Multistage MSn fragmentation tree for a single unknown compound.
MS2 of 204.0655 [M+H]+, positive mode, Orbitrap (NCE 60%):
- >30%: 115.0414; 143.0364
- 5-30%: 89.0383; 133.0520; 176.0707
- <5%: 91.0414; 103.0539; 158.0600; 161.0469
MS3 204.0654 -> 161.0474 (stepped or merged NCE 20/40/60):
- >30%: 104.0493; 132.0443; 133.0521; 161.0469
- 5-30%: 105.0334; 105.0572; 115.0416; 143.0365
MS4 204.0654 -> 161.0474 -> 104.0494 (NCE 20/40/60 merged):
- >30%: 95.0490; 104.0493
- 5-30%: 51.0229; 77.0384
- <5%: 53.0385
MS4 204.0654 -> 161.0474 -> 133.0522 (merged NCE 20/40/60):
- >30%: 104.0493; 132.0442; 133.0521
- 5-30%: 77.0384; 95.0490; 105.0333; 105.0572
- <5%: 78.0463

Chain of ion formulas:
C11H10NO3+ -(C2H3O)-> C9H7NO2+ -(CO)-> C8H7NO+
Formula: C11H9NO3
Smiles: COc1nc(C(=O)O)cc2ccccc12
Name: 1-methoxyisoquinoline-3-carboxylic acid
